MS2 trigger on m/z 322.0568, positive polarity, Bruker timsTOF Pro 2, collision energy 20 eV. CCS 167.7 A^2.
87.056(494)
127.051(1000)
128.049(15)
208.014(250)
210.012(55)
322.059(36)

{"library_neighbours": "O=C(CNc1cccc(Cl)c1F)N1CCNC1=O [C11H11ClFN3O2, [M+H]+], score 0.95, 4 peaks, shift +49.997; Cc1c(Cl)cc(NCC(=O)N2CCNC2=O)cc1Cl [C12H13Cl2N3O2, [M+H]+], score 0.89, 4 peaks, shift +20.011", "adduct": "[M+H]+", "neutral_mass": "321.0492", "formula": "C12H11ClF3N3O2", "rdbe": "7", "groups": "amide, imide, aniline nitrogen, urea, benzene ring, trifluoromethyl, aryl chloride", "smiles": "C(=O)(CNc1ccc(Cl)c(C(F)(F)F)c1)N1CCNC1=O"}
